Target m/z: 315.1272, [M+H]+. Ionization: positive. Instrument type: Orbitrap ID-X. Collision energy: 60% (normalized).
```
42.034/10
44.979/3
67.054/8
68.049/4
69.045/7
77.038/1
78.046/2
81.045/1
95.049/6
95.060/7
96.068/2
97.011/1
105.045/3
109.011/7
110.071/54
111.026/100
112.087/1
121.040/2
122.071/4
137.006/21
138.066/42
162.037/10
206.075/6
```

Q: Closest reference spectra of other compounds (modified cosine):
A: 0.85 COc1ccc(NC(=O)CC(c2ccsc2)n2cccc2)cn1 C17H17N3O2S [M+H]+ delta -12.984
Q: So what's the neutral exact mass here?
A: 314.1201
Q: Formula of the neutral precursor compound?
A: C16H18N4OS
Q: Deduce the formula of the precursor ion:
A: C16H19N4OS+
Q: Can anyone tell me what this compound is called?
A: EiM08-39301
Q: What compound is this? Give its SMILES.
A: Cc1n[nH]c(C)c1NC(=O)CC(c1ccsc1)n1cccc1
